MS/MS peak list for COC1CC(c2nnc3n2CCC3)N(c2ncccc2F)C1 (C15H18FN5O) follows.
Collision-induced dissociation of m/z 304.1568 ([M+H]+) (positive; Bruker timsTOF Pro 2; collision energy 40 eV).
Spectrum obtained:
[110.0715] 7; [136.0558] 4; [163.0670] 100; [195.0932] 17
Collision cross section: 166.4
